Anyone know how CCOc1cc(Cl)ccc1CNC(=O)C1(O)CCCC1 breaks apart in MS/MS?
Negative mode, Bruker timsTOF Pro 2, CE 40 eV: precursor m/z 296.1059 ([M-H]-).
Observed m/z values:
81.035=20 "C5H5O-",
83.050=35 "C5H7O-",
92.051=3 "C6H6N-",
111.000=8 "C6H4Cl-",
126.996=94 "C6H4ClO-",
128.071=48 "C6H10NO2-",
156.022=100 "C7H7ClNO-"
